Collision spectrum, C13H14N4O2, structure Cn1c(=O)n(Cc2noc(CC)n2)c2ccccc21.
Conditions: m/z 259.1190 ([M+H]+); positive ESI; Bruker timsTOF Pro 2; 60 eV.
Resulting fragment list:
mzs = [77.040, 79.055, 91.042, 91.054, 92.050, 104.050, 106.065, 118.053, 119.061, 131.061, 132.068, 133.077, 134.048, 147.056, 148.064, 161.072];
intensities = [10, 4, 12, 6, 100, 2, 5, 52, 15, 10, 10, 76, 3, 3, 8, 10];
assignment = ["C6H5+", "", "", "", "", "", "", "C7H6N2+", "C7H7N2+", "C8H7N2+", "C8H8N2+", "C8H9N2+", "C7H6N2O+", "C8H7N2O+", "C8H8N2O+", "C9H9N2O+"]
